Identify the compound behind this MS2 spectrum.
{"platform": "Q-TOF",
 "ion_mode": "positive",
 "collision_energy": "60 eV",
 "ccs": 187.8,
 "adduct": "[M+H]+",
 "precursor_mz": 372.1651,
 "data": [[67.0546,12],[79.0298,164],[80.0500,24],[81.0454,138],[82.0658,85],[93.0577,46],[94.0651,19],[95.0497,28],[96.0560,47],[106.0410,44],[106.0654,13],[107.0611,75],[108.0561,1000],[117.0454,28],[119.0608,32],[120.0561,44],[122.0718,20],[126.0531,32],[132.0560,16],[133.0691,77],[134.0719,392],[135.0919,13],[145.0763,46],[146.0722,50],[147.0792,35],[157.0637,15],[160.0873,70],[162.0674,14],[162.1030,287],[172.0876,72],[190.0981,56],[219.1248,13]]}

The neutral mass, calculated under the [M+H]+ assumption, is 372.1651 - 1.0073 = 371.1578 Da.
Elemental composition C16H20F3N5O2 (+2.5 ppm, RDBE 8), picked from 69 formulas within 10 ppm.
Consistent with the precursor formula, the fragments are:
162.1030 C9H12N3+, loss of C7H9F3N2O2
160.0873 C9H10N3+, loss of C7H11F3N2O2
145.0763 C9H9N2+, loss of C7H12F3N3O2
133.0691 C6H9F2N+, loss of C10H12FN4O2
120.0561 C6H6N3+, loss of C10H15F3N2O2
119.0608 C7H7N2+, loss of C9H14F3N3O2
108.0561 C5H6N3+, loss of C11H15F3N2O2
96.0560 C4H6N3+, loss of C12H15F3N2O2
82.0658 C5H8N+, loss of C11H13F3N4O2
Fragmentation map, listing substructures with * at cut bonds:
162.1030 *C1CCN(c2cnccn2)CC1
160.0873 *C1CCN(c2cnccn2)CC1
96.0560 *N(*)c1cnccn1
82.0658 *C1CCN(*)CC1
So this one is 1-[1-(pyrazin-2-yl)piperidine-4-carbonyl]-3-(3,3,3-trifluoropropyl)imidazolidin-4-one, C16H20F3N5O2, with SMILES O=C1CN(C(=O)C2CCN(c3cnccn3)CC2)CN1CCC(F)(F)F.
